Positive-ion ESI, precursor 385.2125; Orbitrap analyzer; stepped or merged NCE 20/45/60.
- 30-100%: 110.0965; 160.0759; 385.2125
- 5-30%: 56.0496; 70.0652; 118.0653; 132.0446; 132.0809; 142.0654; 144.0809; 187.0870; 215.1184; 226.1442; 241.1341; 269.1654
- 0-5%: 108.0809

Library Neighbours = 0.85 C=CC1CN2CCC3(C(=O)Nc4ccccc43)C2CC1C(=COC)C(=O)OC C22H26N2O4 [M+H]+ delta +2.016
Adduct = [M+H]+
Candidate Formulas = C22H28N2O4 (+0.8 ppm), C17H31F3N2O2S (-1.6 ppm), C25H27F3 (-3.3 ppm), C17H28F4N2O3 (+4.2 ppm); 30 CHNOPSFCl formulas within 5 ppm
Formula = C22H28N2O4
Precursor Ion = C22H29N2O4+
Fragments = 160.0759 C10H10NO+, 132.0809 C9H10N+, 110.0965 C7H12N+
Diagnostic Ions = 70.0652 = pyrrolinium (proline/pyrrolidine immonium)
Groups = ester, lactam, methoxy, tertiary amine, benzene ring, piperidine, pyrrolidine
Smiles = CCC1CN2CCC3(C(=O)Nc4ccccc43)C2CC1C(=COC)C(=O)OC
Reported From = Uncaria rhynchophylla, Uncaria tomentosa, Uncaria attenuata, among others
